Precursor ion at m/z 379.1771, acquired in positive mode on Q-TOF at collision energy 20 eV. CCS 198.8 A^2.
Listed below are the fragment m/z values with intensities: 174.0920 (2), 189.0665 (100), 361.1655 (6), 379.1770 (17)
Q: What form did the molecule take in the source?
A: [M+H]+
Q: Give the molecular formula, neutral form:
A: C21H22N4O3
Q: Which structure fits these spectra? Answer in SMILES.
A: CC1CC(NC(=O)c2ccc3oc(N(C)C)nc3c2)C(=O)N1c1ccccc1
